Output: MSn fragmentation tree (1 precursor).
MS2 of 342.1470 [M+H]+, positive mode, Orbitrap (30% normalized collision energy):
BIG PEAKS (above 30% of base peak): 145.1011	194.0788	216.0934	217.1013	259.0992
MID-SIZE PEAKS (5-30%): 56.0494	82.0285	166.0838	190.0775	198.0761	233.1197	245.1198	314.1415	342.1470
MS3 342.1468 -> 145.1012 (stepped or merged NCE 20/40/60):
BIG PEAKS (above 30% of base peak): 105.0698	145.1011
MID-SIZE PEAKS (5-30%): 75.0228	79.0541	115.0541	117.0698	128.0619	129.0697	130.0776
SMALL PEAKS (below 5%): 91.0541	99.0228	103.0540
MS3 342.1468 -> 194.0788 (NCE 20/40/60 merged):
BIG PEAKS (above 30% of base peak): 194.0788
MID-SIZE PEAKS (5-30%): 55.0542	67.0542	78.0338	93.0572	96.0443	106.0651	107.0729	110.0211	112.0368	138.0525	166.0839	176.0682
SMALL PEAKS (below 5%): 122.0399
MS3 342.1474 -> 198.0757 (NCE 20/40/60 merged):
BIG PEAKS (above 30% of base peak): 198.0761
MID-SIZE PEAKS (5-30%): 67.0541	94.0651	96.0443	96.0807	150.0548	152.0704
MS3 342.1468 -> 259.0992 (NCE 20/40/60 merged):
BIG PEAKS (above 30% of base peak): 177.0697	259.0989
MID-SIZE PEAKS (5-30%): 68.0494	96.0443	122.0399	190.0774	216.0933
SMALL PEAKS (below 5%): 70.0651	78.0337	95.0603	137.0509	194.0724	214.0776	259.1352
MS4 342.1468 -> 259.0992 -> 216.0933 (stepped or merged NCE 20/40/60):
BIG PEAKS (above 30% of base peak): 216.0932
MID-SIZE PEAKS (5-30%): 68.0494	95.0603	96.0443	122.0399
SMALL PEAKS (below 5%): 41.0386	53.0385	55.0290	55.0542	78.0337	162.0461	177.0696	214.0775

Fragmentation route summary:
C16H17FN7O+ -(C3H5N3)-> C13H12FN4O+ -(CHNO)-> C12H11FN3+
Q: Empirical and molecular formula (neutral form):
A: C16H16FN7O
Q: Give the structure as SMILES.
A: c12nnc(-c3ccc(F)cc3)n1CC(NC(=O)c1cnnn1C)CC2
